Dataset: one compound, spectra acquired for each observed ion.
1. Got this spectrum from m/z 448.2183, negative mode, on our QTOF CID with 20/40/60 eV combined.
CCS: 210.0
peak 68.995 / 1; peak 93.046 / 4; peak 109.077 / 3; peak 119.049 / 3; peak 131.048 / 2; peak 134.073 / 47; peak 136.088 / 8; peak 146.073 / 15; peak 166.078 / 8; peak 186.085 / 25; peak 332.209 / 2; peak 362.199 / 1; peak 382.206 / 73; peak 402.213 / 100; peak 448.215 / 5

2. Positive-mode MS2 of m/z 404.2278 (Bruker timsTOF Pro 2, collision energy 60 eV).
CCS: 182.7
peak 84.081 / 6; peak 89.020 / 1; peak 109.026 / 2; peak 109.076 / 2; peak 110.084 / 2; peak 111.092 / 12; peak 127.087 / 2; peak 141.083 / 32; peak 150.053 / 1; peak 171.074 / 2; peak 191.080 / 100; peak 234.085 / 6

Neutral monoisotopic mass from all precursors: 403.2201 from 448.2183 as [M+HCOO]-; 403.2205 from 404.2278 as [M+H]+.
Formula: C18H28F3N5O2
For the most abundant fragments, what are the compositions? from the [M+HCOO]- precursor, 402.213 C18H27F3N5O2-, 382.206 C18H26F2N5O2-, 186.085 C8H10F2N3-, 146.073 C8H8N3-, 134.073 C7H8N3-
Structure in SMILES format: N(C(=O)NC1CCN(C(=O)C(C)C)CC1)C(c1c(C)nn(C)c1C)C(F)(F)F
